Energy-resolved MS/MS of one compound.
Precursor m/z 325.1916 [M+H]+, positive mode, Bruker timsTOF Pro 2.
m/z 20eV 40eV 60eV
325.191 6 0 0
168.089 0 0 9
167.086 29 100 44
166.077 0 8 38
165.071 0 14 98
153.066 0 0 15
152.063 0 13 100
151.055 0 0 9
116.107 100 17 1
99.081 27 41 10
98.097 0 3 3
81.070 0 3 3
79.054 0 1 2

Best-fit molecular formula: C20H24N2O2. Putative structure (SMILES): CC(NC(=O)NC(c1ccccc1)c1ccccc1)C1CCCO1.
